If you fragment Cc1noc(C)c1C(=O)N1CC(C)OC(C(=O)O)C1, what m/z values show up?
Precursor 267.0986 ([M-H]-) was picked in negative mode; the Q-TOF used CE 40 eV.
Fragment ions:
intense (over 30%):
135.0556 121.0397 96.0455 [C5H6NO-]
moderate (5 to 30%):
179.0813 137.0355 122.0624 [C7H8NO-] 108.0603 108.0473 [C6H6NO-] 78.0359 [C5H4N-] 65.9981 [C3NO-]
faint (up to 5%):
195.0442 [C8H7N2O4-] 133.0381 82.0296 [C4H4NO-] 81.0225 [C4H3NO-] 66.0361 [C4H4N-]
CCS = 163.7
